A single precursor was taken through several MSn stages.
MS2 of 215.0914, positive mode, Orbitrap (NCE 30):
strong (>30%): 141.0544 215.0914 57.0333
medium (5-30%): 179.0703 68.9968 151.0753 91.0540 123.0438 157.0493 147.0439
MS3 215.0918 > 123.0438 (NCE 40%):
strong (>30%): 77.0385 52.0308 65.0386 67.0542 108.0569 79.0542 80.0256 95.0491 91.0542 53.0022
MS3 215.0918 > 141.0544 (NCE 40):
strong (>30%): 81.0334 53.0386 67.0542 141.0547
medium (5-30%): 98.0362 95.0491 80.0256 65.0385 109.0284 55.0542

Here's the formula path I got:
C10H15O5+ -(C3H8O3)-> C7H7O2+
C10H15O5+ -(C3H6O2)-> C7H9O3+
Question: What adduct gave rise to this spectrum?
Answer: [M+H]+
Question: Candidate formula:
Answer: C10H14O5
Question: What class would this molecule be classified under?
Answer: Organoheterocyclic compounds > Pyrans > Pyranones and derivatives
Question: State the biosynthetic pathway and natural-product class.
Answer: Polyketides > Cyclic polyketides > 2-pyrone derivatives
Question: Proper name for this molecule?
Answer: (-)-annularin C
Question: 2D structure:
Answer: CCC(O)c1oc(=O)cc(OC)c1CO
